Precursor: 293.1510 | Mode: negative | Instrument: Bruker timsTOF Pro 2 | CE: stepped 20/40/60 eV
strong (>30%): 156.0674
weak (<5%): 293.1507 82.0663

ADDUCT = [M-H]-
NEUTRAL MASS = 294.1580
FORMULA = C15H22N2O4
SMILES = O=C(NC1CC2(CCC2)C1)N1CC2COCC2(C(=O)O)C1
